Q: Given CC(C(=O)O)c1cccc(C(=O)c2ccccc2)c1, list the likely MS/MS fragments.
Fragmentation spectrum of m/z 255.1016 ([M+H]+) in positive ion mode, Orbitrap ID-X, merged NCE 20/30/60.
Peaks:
209.0959 [999] = C15H13O+; 105.0332 [782] = C7H5O+; 95.0488 [561]; 177.0546 [142] = C10H9O3+; 103.0539 [131] = C8H7+; 255.1010 [99] = C16H15O3+; 77.0383 [86] = C6H5+; 194.0725 [63] = C14H10O+; 131.0489 [30] = C9H7O+; 165.0698 [29] = C13H9+; 53.0383 [28]; 121.0644 [22] = C8H9O+; 93.0696 [22] = C7H9+; 51.0228 [20]
